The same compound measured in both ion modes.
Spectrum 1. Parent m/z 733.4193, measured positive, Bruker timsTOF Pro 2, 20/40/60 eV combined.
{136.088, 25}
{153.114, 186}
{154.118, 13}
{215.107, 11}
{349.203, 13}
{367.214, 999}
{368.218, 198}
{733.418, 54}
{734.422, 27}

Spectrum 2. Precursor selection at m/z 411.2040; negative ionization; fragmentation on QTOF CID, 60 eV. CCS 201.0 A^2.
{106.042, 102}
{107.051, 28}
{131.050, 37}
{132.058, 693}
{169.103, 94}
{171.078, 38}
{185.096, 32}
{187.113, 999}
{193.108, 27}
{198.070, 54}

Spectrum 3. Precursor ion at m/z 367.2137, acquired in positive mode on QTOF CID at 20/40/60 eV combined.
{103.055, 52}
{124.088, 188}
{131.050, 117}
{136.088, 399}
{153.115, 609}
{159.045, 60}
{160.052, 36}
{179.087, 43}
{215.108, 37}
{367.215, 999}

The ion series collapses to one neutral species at 366.2060 from 733.4193 as [2M+H]+; 366.2058 from 411.2040 as [M+HCOO]-; 366.2064 from 367.2137 as [M+H]+.
Suggest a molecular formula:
C21H26N4O2
Formula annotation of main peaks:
from the [M+HCOO]- precursor, 187.113 C13H15O-, 169.103 C13H13-, 132.058 C7H6N3-, 131.050 C9H7O-, 106.042 C5H4N3-
Structural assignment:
CC1(C)CC2(CC2C(=O)NCc2nnc3n2CCCC3)c2ccccc2O1
